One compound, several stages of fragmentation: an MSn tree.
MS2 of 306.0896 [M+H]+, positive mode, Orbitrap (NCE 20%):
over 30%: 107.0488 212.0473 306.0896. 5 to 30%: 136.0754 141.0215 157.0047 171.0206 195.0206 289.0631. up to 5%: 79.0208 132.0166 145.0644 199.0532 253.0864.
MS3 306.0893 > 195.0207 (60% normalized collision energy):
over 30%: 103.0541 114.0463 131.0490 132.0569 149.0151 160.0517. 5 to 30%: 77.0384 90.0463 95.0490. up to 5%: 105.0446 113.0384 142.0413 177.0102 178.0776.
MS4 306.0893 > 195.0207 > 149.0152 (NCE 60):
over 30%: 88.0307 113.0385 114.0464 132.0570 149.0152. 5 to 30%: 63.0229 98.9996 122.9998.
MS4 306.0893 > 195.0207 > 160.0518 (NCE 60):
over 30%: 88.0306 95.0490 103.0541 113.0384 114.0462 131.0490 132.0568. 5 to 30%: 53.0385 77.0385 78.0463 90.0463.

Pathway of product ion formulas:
C16H17ClNO3+ -(C6H9NO)-> C10H8ClO2+ -(CH2O2)-> C9H6Cl+
C16H17ClNO3+ -(C6H9NO)-> C10H8ClO2+ -(Cl)-> C10H8O2+
Formula: C16H16ClNO3. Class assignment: Benzazepines. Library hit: fenoldopam. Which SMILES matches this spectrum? Oc1ccc(C2CNCCc3c2cc(O)c(O)c3Cl)cc1.
